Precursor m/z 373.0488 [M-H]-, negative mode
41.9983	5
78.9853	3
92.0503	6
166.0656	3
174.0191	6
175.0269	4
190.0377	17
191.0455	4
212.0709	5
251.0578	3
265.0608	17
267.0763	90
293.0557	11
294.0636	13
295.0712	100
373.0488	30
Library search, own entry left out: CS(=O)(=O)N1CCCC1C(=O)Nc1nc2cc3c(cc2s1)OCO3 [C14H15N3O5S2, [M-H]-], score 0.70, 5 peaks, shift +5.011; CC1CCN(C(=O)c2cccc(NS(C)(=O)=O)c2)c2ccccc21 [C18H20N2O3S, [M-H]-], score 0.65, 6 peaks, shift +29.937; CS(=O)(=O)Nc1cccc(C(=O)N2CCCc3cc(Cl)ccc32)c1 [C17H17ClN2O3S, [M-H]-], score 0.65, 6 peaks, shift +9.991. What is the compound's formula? C17H14N2O6S. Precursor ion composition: C17H13N2O6S-. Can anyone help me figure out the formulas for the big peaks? 295.0712 C16H11N2O4-; 294.0636 C16H10N2O4-; 293.0557 C16H9N2O4-; 267.0763 C15H11N2O3-; 265.0608 C15H9N2O3-; 191.0455 C9H7N2O3-; 174.0191 C9H4NO3-; 41.9983 CNO-. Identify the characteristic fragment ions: 41.9983 = cyanate. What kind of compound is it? Benzopyrans / 1-benzopyrans. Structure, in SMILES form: CS(=O)(=O)Nc1cc2occ(NC=O)c(=O)c2cc1Oc1ccccc1. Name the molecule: Iguratimod. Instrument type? Orbitrap ID-X, MSn scans merged into one pseudo-MS2. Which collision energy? stepped or merged NCE 20/30/40/60.
